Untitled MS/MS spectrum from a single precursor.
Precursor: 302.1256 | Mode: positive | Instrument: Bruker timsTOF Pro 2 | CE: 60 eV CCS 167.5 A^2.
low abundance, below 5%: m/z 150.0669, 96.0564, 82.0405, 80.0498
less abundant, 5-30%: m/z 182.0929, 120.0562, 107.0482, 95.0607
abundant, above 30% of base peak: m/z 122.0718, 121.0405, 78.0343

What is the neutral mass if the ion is [M+H]+? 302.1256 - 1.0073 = 301.1183 Da.
Neutral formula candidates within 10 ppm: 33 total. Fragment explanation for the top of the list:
C11H16FN5O4 -1.0 ppm, 100%
C12H20N3O4P -2.7 ppm, 100%
C14H15N5O3 +2.8 ppm, 100%
C13H20ClN3O3 -3.3 ppm, 100%
C9H16ClN9O +5.6 ppm, 100%
Result: C14H15N5O3 (+2.8 ppm, RDBE 10). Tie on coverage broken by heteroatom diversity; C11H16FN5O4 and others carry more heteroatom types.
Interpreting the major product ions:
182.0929 C8H12N3O2+, loss of C6H4N2O
122.0718 C6H8N3+, loss of C8H8N2O3
121.0405 C6H5N2O+, loss of C8H11N3O2
120.0562 C6H6N3+, loss of C8H10N2O3
95.0607 C5H7N2+, loss of C9H9N3O3
82.0405 C3H4N3+, loss of C11H12N2O3
78.0343 C5H4N+, loss of C9H12N4O3
Substructure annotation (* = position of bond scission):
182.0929 *c1nnc2n1CCC(C(=O)OC)C2
122.0718 *c1nnc2n1CCC(*)C2
121.0405 *C(=O)Nc1ccccn1
120.0562 *c1nnc2n1CCC(*)C2
Verdict: COC(=O)C1CCn2c(nnc2C(=O)Nc2ccccn2)C1 (formula C14H15N5O3).
Remember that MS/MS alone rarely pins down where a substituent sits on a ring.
